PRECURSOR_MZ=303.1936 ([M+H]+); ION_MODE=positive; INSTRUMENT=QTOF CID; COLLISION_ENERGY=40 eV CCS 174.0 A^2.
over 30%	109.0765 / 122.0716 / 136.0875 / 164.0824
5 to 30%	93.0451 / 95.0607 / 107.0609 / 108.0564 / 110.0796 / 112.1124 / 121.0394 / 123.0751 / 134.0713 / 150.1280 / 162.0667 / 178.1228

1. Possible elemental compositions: C15H22N6O (+2.7 ppm), C15H30N2S2 (+4.2 ppm), C19H26O3 (-6.2 ppm); 17 CHNOPSFCl formulas within 10 ppm
2. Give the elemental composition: C15H22N6O
3. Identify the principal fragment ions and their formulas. 164.0824 C8H10N3O+; 162.0667 C8H8N3O+; 112.1124 C7H14N+
4. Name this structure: 5-methyl-1-(1-methyl-1H-pyrazol-3-yl)-4-(2,4,4-trimethylpyrrolidine-1-carbonyl)-1H-1,2,3-triazole
5. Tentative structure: CC1CC(C)(C)CN1C(=O)c1nnn(-c2ccn(C)n2)c1C
